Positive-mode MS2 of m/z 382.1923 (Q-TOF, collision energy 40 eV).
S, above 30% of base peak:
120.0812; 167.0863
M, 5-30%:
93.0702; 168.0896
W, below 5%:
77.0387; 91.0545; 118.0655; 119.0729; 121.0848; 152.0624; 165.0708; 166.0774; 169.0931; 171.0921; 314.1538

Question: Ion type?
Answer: [M+H]+
Question: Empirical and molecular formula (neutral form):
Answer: C25H23N3O
Question: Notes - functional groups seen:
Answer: amide, benzene ring, pyrazole
Question: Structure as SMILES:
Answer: c1ccc(C(C(=O)NCc2ccc(Cn3cccn3)cc2)c2ccccc2)cc1
